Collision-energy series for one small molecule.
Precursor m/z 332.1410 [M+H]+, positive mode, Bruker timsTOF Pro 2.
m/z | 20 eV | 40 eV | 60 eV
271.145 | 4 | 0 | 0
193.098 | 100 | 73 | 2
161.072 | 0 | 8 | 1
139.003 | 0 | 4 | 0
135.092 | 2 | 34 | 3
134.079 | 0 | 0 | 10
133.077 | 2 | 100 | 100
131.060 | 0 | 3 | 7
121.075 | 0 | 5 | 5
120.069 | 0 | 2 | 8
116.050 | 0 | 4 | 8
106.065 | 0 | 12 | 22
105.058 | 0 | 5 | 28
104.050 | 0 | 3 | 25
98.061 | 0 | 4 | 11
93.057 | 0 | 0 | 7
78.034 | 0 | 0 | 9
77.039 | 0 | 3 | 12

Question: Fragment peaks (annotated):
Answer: 135.092 C8H11N2+, 106.065 C7H8N+, 105.058 C7H7N+, 104.050 C7H6N+, 77.039 C6H5+
Question: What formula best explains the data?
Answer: C17H18FN3O3
Question: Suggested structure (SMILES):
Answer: COCC(=O)Nc1cccc(NCC(=O)Nc2cccc(F)c2)c1
